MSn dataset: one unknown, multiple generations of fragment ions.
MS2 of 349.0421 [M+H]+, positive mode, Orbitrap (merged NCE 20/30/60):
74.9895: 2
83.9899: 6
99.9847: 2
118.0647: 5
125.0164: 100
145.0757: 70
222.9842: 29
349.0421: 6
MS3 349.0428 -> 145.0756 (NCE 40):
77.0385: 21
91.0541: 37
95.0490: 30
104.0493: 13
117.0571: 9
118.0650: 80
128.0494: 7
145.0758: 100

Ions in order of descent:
C14H13N4O3S2+ -(C5H4N2O3S2)-> C9H9N2+
What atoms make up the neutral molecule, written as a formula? C14H12N4O3S2. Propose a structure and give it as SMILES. Cc1ncc(C(=O)NS(=O)(=O)c2cnn(-c3ccccc3)c2)s1.
